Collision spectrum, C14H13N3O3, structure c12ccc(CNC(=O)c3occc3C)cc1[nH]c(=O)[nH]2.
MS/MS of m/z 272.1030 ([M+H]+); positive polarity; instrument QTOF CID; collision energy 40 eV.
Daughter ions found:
92.051	3	C6H6N+
109.028	30	C6H5O2+
119.061	13	C7H7N2+
147.056	100	C8H7N2O+
CCS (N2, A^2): 160.7
